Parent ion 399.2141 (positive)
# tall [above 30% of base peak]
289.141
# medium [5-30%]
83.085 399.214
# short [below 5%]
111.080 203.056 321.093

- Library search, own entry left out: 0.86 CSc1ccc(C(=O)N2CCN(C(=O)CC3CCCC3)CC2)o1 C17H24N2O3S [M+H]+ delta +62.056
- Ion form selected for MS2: [M+H]+
- Computed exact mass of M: 398.2066
- Formula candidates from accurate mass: C12H28ClFN10O2 (-0.3 ppm), C20H26N6O3 (+0.5 ppm), C17H35FN2O3S2 (-1.2 ppm), C14H27N10O2P (+3.1 ppm), C18H36FO4PS (+3.1 ppm); 39 CHNOPSFCl formulas within 5 ppm
- Which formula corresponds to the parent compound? C20H26N6O3
- Putative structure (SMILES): O=C(CCc1nc(-c2ncccn2)no1)N1CCN(C(=O)C2CCCCC2)CC1
- Which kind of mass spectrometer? Orbitrap ID-X
- Collision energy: 20% (normalized)
